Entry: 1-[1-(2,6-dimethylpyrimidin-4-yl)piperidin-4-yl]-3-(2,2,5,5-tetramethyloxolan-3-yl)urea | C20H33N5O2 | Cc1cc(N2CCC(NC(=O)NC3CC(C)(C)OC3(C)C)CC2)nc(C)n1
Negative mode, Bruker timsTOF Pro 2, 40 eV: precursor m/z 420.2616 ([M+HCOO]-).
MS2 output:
#Peak m/z,height,assignment
82.067,0.096,C5H8N-
122.072,0.813,C6H8N3-
175.098,0.273,C9H11N4-
205.146,1.000,C11H17N4-
231.124,0.073,C12H15N4O-
239.178,0.059,C13H23N2O2-
374.257,0.508,C20H32N5O2-
